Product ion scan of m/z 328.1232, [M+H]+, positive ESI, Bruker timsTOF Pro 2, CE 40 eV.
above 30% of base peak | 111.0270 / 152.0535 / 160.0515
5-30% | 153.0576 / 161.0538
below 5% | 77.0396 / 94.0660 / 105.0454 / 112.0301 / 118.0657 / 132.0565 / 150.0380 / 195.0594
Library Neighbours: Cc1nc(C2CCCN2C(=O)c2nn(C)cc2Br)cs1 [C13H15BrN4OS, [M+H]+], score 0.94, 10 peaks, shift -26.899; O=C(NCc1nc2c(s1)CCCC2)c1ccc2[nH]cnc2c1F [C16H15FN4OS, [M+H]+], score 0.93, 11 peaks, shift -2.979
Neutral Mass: 327.1154
Formula: C16H17N5OS
Precursor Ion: C16H18N5OS+
Fragments: 160.0515 C8H6N3O+, 152.0535 C8H10NS+, 132.0565 C7H6N3+, 111.0270 C6H7S+
Smiles: Cc1ccn2ncc(C(=O)NC3CCCc4nc(C)sc43)c2n1
